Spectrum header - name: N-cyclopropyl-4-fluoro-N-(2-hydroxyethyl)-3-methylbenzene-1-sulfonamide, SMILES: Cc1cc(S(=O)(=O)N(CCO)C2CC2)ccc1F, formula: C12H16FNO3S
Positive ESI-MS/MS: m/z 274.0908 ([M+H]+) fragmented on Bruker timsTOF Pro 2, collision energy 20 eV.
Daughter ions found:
peaks:
  274.0914: 401
  256.0792: 64
  217.0341: 71
  173.0071: 572
  159.0048: 22
  157.0119: 170
  137.0512: 67
  117.0787: 29
  116.0710: 120
  109.0452: 412
  101.0835: 519
  100.0756: 325
  98.0595: 22
  84.0810: 999
  83.0731: 146
  82.0652: 142
  70.0655: 239
  68.0498: 98
  67.0546: 43
